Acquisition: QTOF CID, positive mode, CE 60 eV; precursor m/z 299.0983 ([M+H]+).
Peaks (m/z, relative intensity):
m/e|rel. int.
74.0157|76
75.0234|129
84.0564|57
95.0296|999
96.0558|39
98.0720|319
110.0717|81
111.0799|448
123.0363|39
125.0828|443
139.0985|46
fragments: 98.0720 C4H8N3+; 95.0296 C6H4F+; 75.0234 C6H3+
formula: C12H15FN4O2S
rdbe: 7
groups: sulfonamide, benzene ring, aryl fluoride
smiles: Cn1c(C)nnc1CN(C)S(=O)(=O)c1cccc(F)c1
name: N-[(4,5-dimethyl-4H-1,2,4-triazol-3-yl)methyl]-3-fluoro-N-methylbenzene-1-sulfonamide
